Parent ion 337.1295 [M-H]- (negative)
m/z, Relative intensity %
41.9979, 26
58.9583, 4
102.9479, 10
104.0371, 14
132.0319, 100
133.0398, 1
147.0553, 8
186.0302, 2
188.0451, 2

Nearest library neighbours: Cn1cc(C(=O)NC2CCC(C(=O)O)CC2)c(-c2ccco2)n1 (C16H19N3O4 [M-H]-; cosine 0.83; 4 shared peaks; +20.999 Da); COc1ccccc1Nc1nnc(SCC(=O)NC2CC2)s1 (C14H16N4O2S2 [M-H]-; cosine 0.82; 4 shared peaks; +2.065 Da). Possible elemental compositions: C14H23FO8 (-2.7 ppm), C18H18N4O3 (-3.3 ppm), C16H17F3N4O (+3.9 ppm), C12H22F4O6 (+4.5 ppm); 29 CHNOPSFCl formulas within 5 ppm. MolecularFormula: C18H18N4O3. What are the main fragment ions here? 147.0553 C8H7N2O-; 132.0319 C7H4N2O-; 104.0371 C6H4N2-; 41.9979 CNO-. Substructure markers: 41.9979 = cyanate. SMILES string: COc1ccn2ncc(C(=O)NC(Cc3ccccc3)C(N)=O)c2c1. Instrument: Orbitrap ID-X. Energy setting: NCE 60.
